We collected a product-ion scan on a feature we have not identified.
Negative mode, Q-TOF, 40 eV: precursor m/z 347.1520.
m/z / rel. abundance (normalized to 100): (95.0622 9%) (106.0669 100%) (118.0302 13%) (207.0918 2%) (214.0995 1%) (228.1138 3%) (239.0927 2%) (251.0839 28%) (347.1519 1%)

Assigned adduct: [M-H]-. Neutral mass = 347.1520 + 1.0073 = 348.1593 Da.
Taking C20H20N4O2 from the 63 candidates at 10 ppm (+1.9 ppm error, RDBE 13).
Fragment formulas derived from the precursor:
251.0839 C15H11N2O2-, loss of C5H8N2
118.0302 C7H4NO-, loss of C13H15N3O
106.0669 C7H8N-, loss of C13H11N3O2
95.0622 C5H7N2-, loss of C15H12N2O2
Note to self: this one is Cc1cccc(NC(=O)c2ccccc2NC(=O)c2cc(C)nn2C)c1, C20H20N4O2.
